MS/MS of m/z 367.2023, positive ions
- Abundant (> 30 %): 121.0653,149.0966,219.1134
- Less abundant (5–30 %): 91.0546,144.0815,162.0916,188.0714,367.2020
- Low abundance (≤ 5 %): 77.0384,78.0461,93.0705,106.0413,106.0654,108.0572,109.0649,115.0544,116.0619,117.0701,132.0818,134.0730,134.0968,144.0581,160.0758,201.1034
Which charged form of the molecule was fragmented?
[M+H]+
What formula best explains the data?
C22H26N2O3
Major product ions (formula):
219.1134 C12H15N2O2+; 188.0714 C11H10NO2+; 162.0916 C10H12NO+; 149.0966 C10H13O+; 144.0815 C10H10N+; 121.0653 C8H9O+; 91.0546 C7H7+; 77.0384 C6H5+
Fingerprint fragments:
91.0546 = benzyl/tropylium, 77.0384 = phenyl
2D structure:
N1C(=O)CCCc2cc(C(=O)N(C)C(CC)c3cccc(OC)c3)ccc21
Assigned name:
N-[1-(3-methoxyphenyl)propyl]-N-methyl-2-oxo-2,3,4,5-tetrahydro-1H-1-benzazepine-7-carboxamide
MS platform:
Bruker timsTOF Pro 2
Energy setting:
stepped 20/40/60 eV
Collision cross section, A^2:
196.2
